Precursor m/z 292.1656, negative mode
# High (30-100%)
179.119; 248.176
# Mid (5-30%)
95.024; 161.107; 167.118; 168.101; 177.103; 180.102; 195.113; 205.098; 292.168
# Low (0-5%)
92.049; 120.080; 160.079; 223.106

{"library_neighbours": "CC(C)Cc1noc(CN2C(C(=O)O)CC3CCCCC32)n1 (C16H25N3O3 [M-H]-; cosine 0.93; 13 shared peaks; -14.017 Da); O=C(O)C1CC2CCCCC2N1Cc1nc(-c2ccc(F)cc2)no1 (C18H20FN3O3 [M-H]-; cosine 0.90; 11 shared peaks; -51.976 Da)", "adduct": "[M-H]-", "formula": "C15H23N3O3", "fragments": "248.176 C14H22N3O-; 205.098 C11H13N2O2-; 180.102 C10H14NO2-; 179.119 C10H15N2O-; 177.103 C10H13N2O-; 168.101 C9H14NO2-; 120.080 C8H10N-; 95.024 C4H3N2O-", "smiles": "CCCc1noc(CN2C(C(=O)O)CC3CCCCC32)n1", "instrument": "Bruker timsTOF Pro 2", "collision_energy": "20/40/60 eV combined", "ccs": "178.6"}
